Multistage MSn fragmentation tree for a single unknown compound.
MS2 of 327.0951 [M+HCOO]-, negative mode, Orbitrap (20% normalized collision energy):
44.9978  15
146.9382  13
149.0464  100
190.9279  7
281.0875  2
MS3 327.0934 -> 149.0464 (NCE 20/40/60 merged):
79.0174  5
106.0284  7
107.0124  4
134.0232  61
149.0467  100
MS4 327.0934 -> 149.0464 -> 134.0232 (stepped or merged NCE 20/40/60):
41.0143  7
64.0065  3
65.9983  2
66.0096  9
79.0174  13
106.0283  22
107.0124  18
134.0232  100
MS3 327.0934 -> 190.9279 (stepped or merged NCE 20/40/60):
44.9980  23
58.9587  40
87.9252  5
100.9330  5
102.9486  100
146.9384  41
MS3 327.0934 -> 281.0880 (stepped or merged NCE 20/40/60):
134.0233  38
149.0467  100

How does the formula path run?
C12H15N4O7- -(C6H10O6)-> C6H5N4O- -(CH3)-> C5H2N4O-
C12H15N4O7- -(CH2O2)-> C11H13N4O5-
formula: C11H14N4O5
class: Nucleosides, nucleotides, and analogues > Purine nucleosides
name: 1-Methylinosine
smiles: Cn1cnc2c(ncn2C2OC(CO)C(O)C2O)c1=O
